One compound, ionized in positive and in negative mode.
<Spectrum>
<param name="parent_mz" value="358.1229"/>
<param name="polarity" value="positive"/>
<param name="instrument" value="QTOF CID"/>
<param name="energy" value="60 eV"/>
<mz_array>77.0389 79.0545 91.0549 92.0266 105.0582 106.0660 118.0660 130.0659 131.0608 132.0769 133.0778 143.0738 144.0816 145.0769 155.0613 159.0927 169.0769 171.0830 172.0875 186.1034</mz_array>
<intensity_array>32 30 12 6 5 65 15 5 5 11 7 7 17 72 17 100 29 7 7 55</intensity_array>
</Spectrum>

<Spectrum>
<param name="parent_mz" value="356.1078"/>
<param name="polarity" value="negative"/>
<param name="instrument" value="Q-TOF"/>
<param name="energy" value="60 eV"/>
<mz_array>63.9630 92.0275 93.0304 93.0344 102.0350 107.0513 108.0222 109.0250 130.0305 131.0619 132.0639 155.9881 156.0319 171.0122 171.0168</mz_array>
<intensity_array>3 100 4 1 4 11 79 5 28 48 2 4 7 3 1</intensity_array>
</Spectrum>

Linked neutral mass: 357.1156 from 358.1229 as [M+H]+, 357.1151 from 356.1078 as [M-H]-
Candidate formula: C18H19N3O3S. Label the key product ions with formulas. from the [M+H]+ precursor, 186.1034 C11H12N3+, 169.0769 C11H9N2+, 159.0927 C10H11N2+, 79.0545 C6H7+, 77.0389 C6H5+. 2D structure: COc1ccc(S(=O)(=O)Nc2cc(C)nn2-c2ccc(C)cc2)cc1. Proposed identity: 4-methoxy-N-[3-methyl-1-(4-methylphenyl)-1H-pyrazol-5-yl]benzene-1-sulfonamide.
